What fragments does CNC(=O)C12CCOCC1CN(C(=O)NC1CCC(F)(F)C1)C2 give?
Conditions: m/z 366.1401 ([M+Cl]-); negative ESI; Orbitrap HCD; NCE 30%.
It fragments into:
strong (>30%): 41.0028 [C2HO-] 44.9977 320.0881
